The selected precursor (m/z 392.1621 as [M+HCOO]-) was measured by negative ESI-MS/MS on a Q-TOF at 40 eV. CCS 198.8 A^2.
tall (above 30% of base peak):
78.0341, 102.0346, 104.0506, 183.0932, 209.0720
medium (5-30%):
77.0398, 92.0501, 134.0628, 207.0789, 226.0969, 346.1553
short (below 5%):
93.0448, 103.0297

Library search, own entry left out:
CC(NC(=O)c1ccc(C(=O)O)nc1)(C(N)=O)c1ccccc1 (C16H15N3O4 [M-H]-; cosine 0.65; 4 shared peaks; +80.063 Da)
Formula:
C21H21N3O2
Fragmentation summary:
209.0720 C13H9N2O-; 104.0506 C7H6N-; 78.0341 C5H4N-
Unsaturation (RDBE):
13
Deduced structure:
O=C(NC1CCCc2occc21)NC(c1ccccc1)c1ccncc1
